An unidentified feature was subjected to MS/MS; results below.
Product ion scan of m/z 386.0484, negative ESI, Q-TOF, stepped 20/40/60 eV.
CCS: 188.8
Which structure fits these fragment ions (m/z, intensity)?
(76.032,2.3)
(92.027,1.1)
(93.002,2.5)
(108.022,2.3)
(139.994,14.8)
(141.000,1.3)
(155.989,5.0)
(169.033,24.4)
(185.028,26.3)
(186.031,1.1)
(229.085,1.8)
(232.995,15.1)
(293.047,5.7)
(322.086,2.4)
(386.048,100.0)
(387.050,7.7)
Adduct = [M-H]-
Formula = C14H17N3O6S2
Smiles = CCOC(=O)c1cc(NS(=O)(=O)c2ccc(S(=O)(=O)CC)cc2)[nH]n1
